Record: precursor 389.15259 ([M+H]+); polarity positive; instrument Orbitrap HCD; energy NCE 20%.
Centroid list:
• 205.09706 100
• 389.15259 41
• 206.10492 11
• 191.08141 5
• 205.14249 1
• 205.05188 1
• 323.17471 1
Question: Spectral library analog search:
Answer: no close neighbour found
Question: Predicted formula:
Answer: C20H24N2O4S
Question: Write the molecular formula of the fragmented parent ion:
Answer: C20H25N2O4S+
Question: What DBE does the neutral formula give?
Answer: 10
Question: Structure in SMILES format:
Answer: COc1ccc(NS(=O)(=O)c2c(C)cc(C)cc2C)cc1N1CCCC1=O
